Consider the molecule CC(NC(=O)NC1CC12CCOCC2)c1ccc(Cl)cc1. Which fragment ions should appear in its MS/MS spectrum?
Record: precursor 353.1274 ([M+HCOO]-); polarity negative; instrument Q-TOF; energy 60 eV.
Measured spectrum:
91.018 19 C6H3O-
111.000 100 C6H4Cl-
138.071 2
152.028 42 C8H7ClN-
169.056 2
291.053 2
